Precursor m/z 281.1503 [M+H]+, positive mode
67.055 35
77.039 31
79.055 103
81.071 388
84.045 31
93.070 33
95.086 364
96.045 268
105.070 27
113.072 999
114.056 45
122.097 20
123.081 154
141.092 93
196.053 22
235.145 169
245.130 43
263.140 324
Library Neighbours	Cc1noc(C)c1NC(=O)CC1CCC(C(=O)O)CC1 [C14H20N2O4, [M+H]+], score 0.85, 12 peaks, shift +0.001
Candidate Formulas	C14H20N2O4 (+2.6 ppm), C13H25ClO4 (-4.0 ppm), C12H25FN2S2 (-4.6 ppm), C11H24N2O4S (-9.5 ppm); 19 CHNOPSFCl formulas within 10 ppm
Formula	C14H20N2O4
Name	4-({[(4-methyl-1,2-oxazol-3-yl)methyl]carbamoyl}methyl)cyclohexane-1-carboxylic acid
Smiles	Cc1conc1CNC(=O)CC1CCC(C(=O)O)CC1
Instrument	Bruker timsTOF Pro 2
Collision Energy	stepped 20/40/60 eV
Ccs	163.7
